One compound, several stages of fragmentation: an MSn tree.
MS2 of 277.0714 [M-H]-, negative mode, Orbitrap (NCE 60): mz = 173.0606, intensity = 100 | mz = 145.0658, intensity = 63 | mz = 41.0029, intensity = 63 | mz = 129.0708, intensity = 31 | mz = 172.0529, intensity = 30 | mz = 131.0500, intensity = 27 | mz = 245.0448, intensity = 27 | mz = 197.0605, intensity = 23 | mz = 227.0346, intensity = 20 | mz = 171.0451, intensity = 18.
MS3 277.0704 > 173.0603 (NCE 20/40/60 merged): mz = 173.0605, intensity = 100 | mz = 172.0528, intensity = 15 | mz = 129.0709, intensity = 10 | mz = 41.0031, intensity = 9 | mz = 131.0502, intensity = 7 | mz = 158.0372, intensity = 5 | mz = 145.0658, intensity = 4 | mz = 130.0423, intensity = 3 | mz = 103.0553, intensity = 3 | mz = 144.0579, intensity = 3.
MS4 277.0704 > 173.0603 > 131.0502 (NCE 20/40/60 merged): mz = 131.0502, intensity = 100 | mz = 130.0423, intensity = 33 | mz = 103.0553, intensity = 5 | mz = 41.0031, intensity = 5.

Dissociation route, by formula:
C14H13O6- -(C3H4O4)-> C11H9O2- -(C2H2O)-> C9H7O-
{"formula": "C14H14O6", "class": "Benzene and substituted derivatives / Benzoic acids and derivatives", "smiles": "CC12CC(O)C(O)C=C1c1cc(O)cc(O)c1C(=O)O2"}
